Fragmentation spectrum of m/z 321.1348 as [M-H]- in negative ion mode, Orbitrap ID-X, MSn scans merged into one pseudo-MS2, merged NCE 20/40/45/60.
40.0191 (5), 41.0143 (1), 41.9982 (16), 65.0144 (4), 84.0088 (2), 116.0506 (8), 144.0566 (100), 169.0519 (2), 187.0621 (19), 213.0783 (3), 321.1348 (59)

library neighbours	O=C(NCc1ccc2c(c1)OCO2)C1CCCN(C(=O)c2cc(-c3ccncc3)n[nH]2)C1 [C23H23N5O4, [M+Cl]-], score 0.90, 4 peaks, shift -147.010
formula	C18H18N4O2
fragments	187.0621 C9H7N4O-; 144.0566 C8H6N3-; 116.0506 C8H6N-; 65.0144 C3HN2-; 41.9982 CNO-; 40.0191 C2H2N-
smiles	O=C(NC(CO)Cc1ccccc1)c1cc(-c2ccccn2)n[nH]1
